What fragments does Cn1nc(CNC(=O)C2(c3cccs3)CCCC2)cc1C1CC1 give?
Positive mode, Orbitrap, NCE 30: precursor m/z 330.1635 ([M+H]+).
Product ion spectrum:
135.0915:100 151.0575:22[C9H11S+] 285.1432:5 330.1648:5[C18H24N3OS+]
